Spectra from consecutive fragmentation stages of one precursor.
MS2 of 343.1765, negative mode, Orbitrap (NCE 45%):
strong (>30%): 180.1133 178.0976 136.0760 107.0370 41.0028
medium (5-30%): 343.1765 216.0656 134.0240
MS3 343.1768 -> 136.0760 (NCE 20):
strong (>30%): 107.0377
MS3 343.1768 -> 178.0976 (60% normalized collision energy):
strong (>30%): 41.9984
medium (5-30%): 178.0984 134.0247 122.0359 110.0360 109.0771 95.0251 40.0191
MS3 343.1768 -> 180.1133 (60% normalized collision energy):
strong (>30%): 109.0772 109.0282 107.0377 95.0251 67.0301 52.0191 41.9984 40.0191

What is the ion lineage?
C18H23N4O3- -(C10H13N3O2)-> C8H10NO-
C18H23N4O3- -(C9H11NO2)-> C9H12N3O-
C18H23N4O3- -(C9H9NO2)-> C9H14N3O-
ADDUCT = [M-H]-
FORMULA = C18H24N4O3
SMILES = CCOc1ccc(NC(=O)C2CC(=O)NC(N3CCCCC3)=N2)cc1
